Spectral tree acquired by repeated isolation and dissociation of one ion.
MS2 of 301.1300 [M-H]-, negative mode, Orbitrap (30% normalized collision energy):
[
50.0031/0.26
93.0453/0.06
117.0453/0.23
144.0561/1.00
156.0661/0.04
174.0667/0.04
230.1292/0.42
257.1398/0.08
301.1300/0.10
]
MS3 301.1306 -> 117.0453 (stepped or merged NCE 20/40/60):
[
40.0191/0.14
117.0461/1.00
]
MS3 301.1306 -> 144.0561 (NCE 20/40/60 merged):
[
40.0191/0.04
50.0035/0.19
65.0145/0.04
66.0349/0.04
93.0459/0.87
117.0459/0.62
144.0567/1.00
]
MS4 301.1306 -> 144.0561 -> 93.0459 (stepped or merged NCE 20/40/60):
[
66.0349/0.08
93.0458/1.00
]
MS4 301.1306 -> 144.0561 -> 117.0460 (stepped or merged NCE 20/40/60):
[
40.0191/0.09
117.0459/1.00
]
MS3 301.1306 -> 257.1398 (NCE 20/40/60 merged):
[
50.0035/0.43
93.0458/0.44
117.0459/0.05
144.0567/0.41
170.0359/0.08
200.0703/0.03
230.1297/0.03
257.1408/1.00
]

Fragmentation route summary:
C15H17N4O3- -(C7H11NO3)-> C8H6N3- -(C3HN)-> C5H5N2-
C15H17N4O3- -(C7H11NO3)-> C8H6N3- -(CHN)-> C7H5N2-
C15H17N4O3- -(CO2)-> C14H17N4O-
formula	C15H18N4O3
smiles	C(NC(=O)c1cnn(-c2cccnc2)c1)(C(=O)O)C(C)CC
name	(2S,3S)-3-methyl-2-{[1-(pyridin-3-yl)-1H-pyrazol-4-yl]formamido}pentanoic acid
